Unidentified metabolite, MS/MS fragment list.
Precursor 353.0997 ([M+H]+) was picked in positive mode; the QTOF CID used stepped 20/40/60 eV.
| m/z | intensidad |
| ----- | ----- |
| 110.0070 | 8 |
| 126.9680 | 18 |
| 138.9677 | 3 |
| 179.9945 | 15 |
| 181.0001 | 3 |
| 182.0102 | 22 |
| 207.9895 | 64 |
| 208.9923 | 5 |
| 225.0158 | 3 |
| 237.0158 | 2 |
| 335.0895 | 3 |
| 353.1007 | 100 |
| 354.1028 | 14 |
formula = C16H20N2O3S2
smiles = Cc1nc(-c2cccs2)sc1C(=O)NCC(O)C1CCOCC1
